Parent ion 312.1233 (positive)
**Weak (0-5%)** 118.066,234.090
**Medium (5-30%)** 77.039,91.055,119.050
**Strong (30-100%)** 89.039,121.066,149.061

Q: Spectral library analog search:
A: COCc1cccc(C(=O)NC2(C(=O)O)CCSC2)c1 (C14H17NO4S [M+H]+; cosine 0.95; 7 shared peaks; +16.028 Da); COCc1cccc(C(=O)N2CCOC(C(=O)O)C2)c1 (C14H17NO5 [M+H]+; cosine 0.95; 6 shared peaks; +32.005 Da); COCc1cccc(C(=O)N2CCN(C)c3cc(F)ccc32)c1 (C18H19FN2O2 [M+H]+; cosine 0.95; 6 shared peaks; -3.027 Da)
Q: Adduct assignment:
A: [M+H]+
Q: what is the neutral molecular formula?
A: C18H17NO4
Q: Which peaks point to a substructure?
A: 91.055 = benzyl/tropylium; 77.039 = phenyl
Q: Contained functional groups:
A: carboxylic acid; amide; methoxy; benzene ring
Q: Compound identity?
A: 1-[3-(methoxymethyl)benzoyl]-2,3-dihydro-1H-indole-3-carboxylic acid
Q: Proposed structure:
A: COCc1cccc(C(=O)N2CC(C(=O)O)c3ccccc32)c1
Q: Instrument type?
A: Bruker timsTOF Pro 2
Q: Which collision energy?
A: 40 eV
Q: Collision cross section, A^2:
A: 172.8
